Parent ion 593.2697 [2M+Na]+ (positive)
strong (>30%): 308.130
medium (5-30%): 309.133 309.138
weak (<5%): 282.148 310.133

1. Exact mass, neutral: 285.1399
2. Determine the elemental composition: C14H23NO3S
3. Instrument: Bruker timsTOF Pro 2
4. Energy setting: 20 eV
5. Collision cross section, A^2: 247.6
